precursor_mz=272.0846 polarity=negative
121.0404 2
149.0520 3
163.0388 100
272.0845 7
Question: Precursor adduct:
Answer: [M-H]-
Question: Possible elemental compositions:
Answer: C8H20ClN3O3S (+1.8 ppm), C14H12FN3O2 (+1.9 ppm), C8H17ClFN3O4 (+9.9 ppm); 27 CHNOPSFCl formulas within 10 ppm
Question: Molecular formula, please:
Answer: C14H12FN3O2
Question: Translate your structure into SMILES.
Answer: Cc1occc1-c1nnc(NCc2ccc(F)cc2)o1
Question: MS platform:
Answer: Bruker timsTOF Pro 2
Question: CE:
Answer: 20 eV
Question: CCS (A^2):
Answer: 166.6
